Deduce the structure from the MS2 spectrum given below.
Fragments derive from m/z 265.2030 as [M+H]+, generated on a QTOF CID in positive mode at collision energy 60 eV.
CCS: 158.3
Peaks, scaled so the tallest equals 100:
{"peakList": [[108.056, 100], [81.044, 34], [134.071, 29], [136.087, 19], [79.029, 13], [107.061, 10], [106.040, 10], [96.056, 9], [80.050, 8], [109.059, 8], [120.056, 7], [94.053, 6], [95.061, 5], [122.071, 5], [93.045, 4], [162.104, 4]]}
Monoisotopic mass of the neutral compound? 264.1950. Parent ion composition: C14H25N4O+. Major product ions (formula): 136.087 C7H10N3+; 134.071 C7H8N3+; 108.056 C5H6N3+; 107.061 C6H7N2+; 106.040 C5H4N3+; 96.056 C4H6N3+; 81.044 C4H5N2+; 79.029 C4H3N2+. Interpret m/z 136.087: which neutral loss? C7H15NO. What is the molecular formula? C14H24N4O. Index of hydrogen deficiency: 5. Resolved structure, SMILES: C(C)(C)C(O)CN1CCCN(c2cccnn2)CC1. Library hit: 3-methyl-1-[4-(pyridazin-3-yl)-1,4-diazepan-1-yl]butan-2-ol.
